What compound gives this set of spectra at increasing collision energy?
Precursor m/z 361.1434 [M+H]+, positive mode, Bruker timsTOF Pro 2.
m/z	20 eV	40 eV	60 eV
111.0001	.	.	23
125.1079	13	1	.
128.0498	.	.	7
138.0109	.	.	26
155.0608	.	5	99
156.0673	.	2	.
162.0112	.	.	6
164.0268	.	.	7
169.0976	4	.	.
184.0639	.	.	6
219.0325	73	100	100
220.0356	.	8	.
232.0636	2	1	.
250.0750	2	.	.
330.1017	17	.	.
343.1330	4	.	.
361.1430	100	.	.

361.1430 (C18H22ClN4O2+) rules the low-energy spectrum, and 219.0325 (C11H8ClN2O+) rules the high-energy one.
List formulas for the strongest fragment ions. 330.1017 C17H17ClN3O2+; 219.0325 C11H8ClN2O+; 155.0608 C10H7N2+; 125.1079 C7H13N2+; 111.0001 C6H4Cl+. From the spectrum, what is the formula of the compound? C18H21ClN4O2. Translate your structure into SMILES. CNC(=O)C1CCCN(C(=O)c2nn(-c3ccccc3Cl)cc2C)C1.
